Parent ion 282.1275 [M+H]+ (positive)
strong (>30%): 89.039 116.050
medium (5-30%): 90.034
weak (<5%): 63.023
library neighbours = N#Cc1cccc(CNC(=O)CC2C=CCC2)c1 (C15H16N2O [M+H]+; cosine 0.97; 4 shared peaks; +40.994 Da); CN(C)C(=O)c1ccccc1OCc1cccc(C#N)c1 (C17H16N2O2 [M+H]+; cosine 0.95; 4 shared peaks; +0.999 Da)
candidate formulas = C11H13F2N7 (+0.6 ppm), C21H15N (-0.8 ppm), C13H19N3O2S (+1.5 ppm), C12H24ClNO2S (-5.0 ppm); 20 CHNOPSFCl formulas within 10 ppm
formula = C13H19N3O2S
precursor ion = C13H20N3O2S+
rdbe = 6
smiles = CCCC(N)CNS(=O)(=O)Cc1cccc(C#N)c1
instrument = Bruker timsTOF Pro 2
collision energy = 60 eV
ccs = 169.5
